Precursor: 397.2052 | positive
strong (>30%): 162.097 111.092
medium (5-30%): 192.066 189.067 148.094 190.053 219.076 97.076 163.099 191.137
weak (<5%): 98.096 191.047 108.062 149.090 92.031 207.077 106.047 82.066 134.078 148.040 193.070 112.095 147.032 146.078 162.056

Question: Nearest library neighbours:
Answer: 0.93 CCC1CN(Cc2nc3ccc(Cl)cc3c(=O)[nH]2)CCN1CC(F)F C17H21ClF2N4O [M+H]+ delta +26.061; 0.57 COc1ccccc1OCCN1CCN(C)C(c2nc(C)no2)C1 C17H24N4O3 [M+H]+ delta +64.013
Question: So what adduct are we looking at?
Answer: [M+H]+
Question: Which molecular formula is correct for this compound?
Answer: C19H26F2N4O3
Question: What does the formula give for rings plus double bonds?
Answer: 8
Question: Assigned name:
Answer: 2-{[4-(2,2-difluoroethyl)-3-ethylpiperazin-1-yl]methyl}-6,7-dimethoxy-3,4-dihydroquinazolin-4-one
Question: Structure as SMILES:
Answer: c1(CN2CCN(CC(F)F)C(CC)C2)nc2cc(OC)c(OC)cc2c(=O)[nH]1
Question: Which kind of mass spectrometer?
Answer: Bruker timsTOF Pro 2
Question: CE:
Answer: 60 eV
Question: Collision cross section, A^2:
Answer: 196.3
